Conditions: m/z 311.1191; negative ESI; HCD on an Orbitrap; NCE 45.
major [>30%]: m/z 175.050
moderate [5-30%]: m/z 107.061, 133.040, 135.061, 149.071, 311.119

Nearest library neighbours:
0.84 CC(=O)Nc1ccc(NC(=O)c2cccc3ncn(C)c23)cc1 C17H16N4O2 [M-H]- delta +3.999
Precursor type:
[M-H]-
So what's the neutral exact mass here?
312.1274
Suggest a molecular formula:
C18H17FN2O2
Deduce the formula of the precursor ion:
C18H16FN2O2-
Which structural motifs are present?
amide, benzene ring, aryl fluoride
SMILES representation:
CC(=O)Nc1cccc(NC(=O)C2(c3ccc(F)cc3)CC2)c1
